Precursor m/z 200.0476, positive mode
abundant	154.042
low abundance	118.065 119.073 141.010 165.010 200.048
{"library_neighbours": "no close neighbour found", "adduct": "[M+H]+", "neutral_mass": "199.0400", "formula": "C9H10ClNO2", "neutral_losses": "CH2O2 (formic acid (or H2O + CO)) to 154.042", "rdbe": "5", "smiles": "NC(Cc1ccccc1Cl)C(=O)O", "instrument": "Orbitrap ID-X", "collision_energy": "NCE 20%"}
